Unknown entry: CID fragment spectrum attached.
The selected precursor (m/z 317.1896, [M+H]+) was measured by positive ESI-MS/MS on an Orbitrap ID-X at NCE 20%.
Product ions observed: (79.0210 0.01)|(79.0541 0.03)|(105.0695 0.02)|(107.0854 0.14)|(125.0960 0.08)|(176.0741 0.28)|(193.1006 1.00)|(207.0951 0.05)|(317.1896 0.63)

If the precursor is [M+H]+, then M = 317.1896 - 1.0073 = 316.1823 Da.
Formula: C15H28N2O3S, +0.8 ppm, RDBE 3 (one of 10 candidates at 5 ppm).
Observed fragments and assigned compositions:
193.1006 C7H17N2O2S+, loss of C8H12O
176.0741 C7H14NO2S+, loss of C8H15NO
125.0960 C8H13O+, loss of C7H16N2O2S
107.0854 C8H11+, loss of C7H18N2O3S
79.0541 C6H7+, loss of C9H22N2O3S
For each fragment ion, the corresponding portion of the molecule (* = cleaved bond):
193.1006 *NCC1CCN(S(C)(=O)=O)CC1
176.0741 *CC1CCN(S(C)(=O)=O)CC1
125.0960 *C(=O)CCC1CCCC1
Spectrum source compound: C1CC(CNC(=O)CCC2CCCC2)CCN1S(C)(=O)=O, C15H28N2O3S.
